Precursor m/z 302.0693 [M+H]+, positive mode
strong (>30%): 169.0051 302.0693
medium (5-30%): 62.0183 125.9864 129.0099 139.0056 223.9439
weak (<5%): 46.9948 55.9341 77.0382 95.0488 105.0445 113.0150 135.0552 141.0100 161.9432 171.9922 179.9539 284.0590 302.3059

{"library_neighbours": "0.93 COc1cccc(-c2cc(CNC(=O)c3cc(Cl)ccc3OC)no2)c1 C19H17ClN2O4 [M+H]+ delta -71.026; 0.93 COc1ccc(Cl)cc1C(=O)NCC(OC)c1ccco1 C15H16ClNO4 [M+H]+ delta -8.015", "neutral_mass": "301.0618", "formula": "C15H12ClN3O2", "smiles": "COc1ccc(Cl)cc1C(=O)Nc1nc2ccccc2[nH]1", "instrument": "Orbitrap ID-X", "collision_energy": "merged NCE 20/30/60"}
